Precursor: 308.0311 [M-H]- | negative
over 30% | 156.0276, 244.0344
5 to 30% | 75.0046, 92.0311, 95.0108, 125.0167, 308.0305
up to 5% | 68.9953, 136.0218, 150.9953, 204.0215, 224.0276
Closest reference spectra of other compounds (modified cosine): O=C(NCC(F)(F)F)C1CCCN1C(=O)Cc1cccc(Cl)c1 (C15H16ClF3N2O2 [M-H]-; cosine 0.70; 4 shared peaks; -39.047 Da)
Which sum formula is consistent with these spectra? C12H11ClF3NO3
Suggested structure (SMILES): O=C(O)CC(NC(=O)Cc1cccc(Cl)c1)C(F)(F)F
So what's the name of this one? 3-[2-(3-chlorophenyl)acetamido]-4,4,4-trifluorobutanoic acid
Which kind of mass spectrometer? Bruker timsTOF Pro 2
Which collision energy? 20/40/60 eV combined
CCS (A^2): 164.4
